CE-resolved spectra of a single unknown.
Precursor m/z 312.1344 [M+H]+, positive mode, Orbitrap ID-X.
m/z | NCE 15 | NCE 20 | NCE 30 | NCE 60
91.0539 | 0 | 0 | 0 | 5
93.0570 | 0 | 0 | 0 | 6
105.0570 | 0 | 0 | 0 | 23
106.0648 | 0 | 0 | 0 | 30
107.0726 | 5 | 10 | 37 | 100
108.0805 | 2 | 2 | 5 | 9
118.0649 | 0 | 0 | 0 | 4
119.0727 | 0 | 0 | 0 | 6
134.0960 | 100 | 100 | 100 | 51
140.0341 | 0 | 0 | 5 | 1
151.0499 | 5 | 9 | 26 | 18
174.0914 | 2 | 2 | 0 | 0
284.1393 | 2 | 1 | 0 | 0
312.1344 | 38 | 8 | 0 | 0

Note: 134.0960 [C9H12N+] is the top peak at low CE, replaced by 107.0726 [C7H9N+] once the energy is high.
{"fragments": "151.0499 C7H7N2O2+, 134.0960 C9H12N+, 107.0726 C7H9N+, 106.0648 C7H8N+, 105.0570 C7H7N+", "formula": "C17H17N3O3", "smiles": "Cc1cccc(NC2CCN(c3cccc([N+](=O)[O-])c3)C2=O)c1"}
